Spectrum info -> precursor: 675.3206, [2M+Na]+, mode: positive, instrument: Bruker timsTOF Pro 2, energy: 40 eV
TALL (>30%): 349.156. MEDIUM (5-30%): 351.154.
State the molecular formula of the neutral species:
C16H26N2O3S
